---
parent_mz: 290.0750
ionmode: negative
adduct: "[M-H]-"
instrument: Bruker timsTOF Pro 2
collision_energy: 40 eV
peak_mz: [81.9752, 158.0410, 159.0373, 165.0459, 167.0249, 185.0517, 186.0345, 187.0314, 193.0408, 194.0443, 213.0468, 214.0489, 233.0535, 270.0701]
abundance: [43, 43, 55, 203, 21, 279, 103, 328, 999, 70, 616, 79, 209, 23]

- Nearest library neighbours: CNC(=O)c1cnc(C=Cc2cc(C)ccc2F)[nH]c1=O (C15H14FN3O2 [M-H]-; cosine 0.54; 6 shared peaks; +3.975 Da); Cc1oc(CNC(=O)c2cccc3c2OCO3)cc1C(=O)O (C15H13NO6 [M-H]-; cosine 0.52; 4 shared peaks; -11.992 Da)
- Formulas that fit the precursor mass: C15H15FNO2P (-0.6 ppm), C14H11F2N3O2 (+1.2 ppm), C9H9N9O3 (-1.9 ppm), C17H13N3S (-2.5 ppm), C8H13F4N3O4 (-6.7 ppm); 40 CHNOPSFCl formulas within 10 ppm
- Which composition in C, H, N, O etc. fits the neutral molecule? C14H11F2N3O2
- What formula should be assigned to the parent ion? C14H10F2N3O2-
- Calculate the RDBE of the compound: 10
- Give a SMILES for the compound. CNC(=O)c1cnc(C=Cc2cccc(F)c2F)[nH]c1=O
- Proper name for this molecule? 2-[2-(2,3-difluorophenyl)ethenyl]-N-methyl-6-oxo-1,6-dihydropyrimidine-5-carboxamide
